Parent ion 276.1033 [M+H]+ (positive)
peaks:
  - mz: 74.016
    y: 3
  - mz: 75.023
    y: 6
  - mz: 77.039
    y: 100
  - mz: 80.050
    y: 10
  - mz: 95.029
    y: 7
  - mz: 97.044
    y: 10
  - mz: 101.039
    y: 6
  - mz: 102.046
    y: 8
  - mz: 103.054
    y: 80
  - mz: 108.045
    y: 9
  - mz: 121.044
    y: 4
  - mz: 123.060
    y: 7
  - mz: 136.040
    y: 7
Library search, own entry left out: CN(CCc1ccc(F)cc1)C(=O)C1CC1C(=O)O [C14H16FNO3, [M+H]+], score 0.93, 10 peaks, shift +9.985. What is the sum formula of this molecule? C15H14FNO3. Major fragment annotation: 103.054 C8H7+, 97.044 C6H6F+, 77.039 C6H5+. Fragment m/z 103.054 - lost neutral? C7H8FNO3. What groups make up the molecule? ester, benzene ring, pyridine, aryl fluoride. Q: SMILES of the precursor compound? Cc1ccc(C(=O)OCCc2ccc(F)cc2)c(=O)[nH]1. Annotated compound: 2-(4-fluorophenyl)ethyl 6-methyl-2-oxo-1,2-dihydropyridine-3-carboxylate. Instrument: Bruker timsTOF Pro 2. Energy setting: 60 eV. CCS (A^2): 160.0.
